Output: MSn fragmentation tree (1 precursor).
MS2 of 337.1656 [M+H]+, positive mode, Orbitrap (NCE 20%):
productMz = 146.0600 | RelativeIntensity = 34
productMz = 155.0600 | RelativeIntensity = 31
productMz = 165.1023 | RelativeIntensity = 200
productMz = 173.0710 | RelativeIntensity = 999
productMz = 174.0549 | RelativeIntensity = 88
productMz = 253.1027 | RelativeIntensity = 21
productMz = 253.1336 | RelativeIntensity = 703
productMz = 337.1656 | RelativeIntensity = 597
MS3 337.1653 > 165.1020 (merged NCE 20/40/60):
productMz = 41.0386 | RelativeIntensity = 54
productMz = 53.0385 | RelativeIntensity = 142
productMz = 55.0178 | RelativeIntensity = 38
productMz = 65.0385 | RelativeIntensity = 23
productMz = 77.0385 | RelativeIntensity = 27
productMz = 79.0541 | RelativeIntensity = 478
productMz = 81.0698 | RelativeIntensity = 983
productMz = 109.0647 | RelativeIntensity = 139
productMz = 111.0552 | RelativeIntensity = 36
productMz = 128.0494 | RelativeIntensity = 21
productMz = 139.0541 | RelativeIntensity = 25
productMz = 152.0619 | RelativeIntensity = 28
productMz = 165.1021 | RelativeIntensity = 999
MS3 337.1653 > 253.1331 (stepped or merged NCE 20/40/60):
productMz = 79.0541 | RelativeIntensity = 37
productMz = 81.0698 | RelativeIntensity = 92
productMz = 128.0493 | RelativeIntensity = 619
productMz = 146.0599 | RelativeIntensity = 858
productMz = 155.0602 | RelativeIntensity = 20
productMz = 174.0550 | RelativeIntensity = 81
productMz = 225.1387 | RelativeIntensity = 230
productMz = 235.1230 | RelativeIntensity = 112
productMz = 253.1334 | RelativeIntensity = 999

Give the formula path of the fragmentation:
C19H21N4O2+ -(C10H8N2O)-> C9H13N2O+
C19H21N4O2+ -(C3H4N2O)-> C16H17N2O+
So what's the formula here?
C19H20N4O2
SMILES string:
Cc1noc(C2(NC(=O)c3ccc4ccccc4n3)CCCCC2)n1
